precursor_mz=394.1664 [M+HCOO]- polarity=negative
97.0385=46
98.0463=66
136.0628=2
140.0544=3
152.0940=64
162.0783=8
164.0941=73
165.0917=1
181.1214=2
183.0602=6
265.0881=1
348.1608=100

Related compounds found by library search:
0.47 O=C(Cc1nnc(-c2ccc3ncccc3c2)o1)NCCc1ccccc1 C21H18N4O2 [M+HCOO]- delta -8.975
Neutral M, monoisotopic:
349.1685
Candidate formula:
C15H23N7OS
Elemental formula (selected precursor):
C16H24N7O3S-
Fragmentation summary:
348.1608 C15H22N7OS-; 164.0941 C7H10N5-; 98.0463 C2H4N5-
Best-matching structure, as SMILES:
CC(C)(C)c1nc(C(=O)N2CCC(Nc3nc(N)n[nH]3)CC2)cs1
Instrument:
Bruker timsTOF Pro 2
CE:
40 eV
Collision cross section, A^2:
205.4
